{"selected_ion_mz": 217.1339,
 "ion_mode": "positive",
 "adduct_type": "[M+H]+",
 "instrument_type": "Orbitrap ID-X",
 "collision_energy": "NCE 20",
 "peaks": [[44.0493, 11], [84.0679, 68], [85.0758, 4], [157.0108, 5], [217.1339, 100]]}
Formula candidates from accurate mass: C13H16N2O (+1.7 ppm), C10H17FN2O2 (-3.6 ppm). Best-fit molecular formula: C13H16N2O. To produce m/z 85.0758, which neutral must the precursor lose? C9H8O. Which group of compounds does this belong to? Phenol ethers. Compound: cirazoline. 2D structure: c1ccc(C2CC2)c(OCC2=NCCN2)c1.
